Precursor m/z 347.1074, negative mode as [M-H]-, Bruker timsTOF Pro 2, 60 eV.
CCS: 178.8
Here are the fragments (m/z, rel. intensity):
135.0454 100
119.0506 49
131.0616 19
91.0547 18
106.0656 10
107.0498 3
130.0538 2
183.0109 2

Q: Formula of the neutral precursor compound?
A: C17H20N2O4S
Q: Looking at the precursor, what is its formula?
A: C17H19N2O4S-
Q: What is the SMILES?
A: COc1c(C)cc(C)cc1S(=O)(=O)Nc1cccc(C)c1C(N)=O
